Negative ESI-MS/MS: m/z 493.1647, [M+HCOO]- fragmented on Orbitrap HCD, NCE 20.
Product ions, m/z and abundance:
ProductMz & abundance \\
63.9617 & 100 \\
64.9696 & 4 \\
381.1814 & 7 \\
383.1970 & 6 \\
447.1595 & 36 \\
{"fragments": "447.1595 C22H27N2O6S-, 383.1970 C22H27N2O4-, 381.1814 C22H25N2O4-", "neutral_losses": "CH2O2 (formic acid from the adduct) to 447.1595", "formula": "C22H28N2O6S", "rdbe": "10", "smiles": "CCOc1cc(C(=O)Nc2ccc(N3CCCS3(=O)=O)cc2)cc(OCC)c1OCC"}
